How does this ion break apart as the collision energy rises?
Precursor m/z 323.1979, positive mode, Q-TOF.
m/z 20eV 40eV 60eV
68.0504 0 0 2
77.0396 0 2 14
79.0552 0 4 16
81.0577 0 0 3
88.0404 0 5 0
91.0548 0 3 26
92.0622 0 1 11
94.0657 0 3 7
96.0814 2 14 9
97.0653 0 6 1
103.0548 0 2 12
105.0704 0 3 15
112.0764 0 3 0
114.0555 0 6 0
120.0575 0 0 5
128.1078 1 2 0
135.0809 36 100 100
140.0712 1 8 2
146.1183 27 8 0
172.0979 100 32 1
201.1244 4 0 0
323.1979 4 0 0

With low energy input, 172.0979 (C8H14NO3+) is the prominent product ion; with high energy input, 135.0809 (C9H11O+) is.
1. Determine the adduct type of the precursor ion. [M+H]+
2. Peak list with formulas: 172.0979 C8H14NO3+; 146.1183 C7H16NO2+; 135.0809 C9H11O+; 105.0704 C8H9+; 103.0548 C8H7+; 96.0814 C6H10N+; 92.0622 C7H8+; 91.0548 C7H7+
3. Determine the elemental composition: C17H26N2O4
4. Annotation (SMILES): COc1ccc(CNC(=O)N2CC(OC)CC2(C)CO)c(C)c1
